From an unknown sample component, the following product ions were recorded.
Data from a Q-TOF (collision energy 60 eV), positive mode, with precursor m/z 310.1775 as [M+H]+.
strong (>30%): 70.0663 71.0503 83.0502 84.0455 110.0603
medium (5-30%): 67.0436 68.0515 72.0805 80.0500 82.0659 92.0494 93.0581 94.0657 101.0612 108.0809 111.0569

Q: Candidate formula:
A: C15H23N3O4
Q: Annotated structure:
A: CCc1noc(C)c1NC(=O)N1CC(C)OC2(CCOC2)C1
Q: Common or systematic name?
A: N-(3-ethyl-5-methyl-1,2-oxazol-4-yl)-7-methyl-2,6-dioxa-9-azaspiro[4.5]decane-9-carboxamide
